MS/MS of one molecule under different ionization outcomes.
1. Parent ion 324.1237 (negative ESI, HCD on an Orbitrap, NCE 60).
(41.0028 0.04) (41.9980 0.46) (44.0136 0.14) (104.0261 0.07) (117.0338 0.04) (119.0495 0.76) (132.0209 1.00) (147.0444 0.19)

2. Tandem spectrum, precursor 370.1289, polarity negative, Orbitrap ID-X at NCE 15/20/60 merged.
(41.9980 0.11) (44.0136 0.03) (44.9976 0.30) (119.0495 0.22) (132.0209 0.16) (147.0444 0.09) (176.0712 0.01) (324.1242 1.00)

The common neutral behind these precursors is 325.1310 from 324.1237 as [M-H]-, 325.1307 from 370.1289 as [M+HCOO]-.
{"formula": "C19H19NO4", "fragments": "from the [M-H]- precursor, 147.0444 C9H7O2-, 132.0209 C8H4O2-, 119.0495 C8H7O-, 44.0136 CH2NO-, 41.9980 CNO-", "smiles": "COc1cccc2cc(C(=O)NCCC(O)c3ccccc3)oc12"}
